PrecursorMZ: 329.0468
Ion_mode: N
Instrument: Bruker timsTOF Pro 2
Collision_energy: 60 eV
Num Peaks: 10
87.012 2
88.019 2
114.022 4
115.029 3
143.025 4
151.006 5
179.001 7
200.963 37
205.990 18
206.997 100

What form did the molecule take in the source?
[M-H]-
Exact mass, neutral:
330.0538
Which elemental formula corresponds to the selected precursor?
C14H15Cl2N2O3-
Dominant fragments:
206.997 C9H4ClN2O2-; 200.963 C7H3Cl2N2O-; 179.001 C8H4ClN2O-; 151.006 C7H4ClN2-; 143.025 C8H3N2O-
So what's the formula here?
C14H16Cl2N2O3
Q: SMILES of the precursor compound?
CC(=O)Nc1cc(Cl)c(NC(=O)COCC2CC2)c(Cl)c1
